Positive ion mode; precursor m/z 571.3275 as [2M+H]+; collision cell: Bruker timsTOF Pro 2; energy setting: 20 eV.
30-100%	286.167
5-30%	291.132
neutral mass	285.1590
formula	C15H19N5O
